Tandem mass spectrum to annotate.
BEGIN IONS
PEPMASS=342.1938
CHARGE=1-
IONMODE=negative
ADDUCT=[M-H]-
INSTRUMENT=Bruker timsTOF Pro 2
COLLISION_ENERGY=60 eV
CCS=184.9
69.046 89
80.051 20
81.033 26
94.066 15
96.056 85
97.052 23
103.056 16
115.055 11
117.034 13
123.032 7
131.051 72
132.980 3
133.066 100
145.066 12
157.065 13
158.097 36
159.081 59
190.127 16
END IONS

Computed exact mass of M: 343.2008
Composition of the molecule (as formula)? C18H25N5O2
Notes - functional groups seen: alcohol; urea; benzene ring; piperidine
Resolved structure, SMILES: CCn1ncnc1CNC(=O)N1CCC(c2ccccc2)C(CO)C1
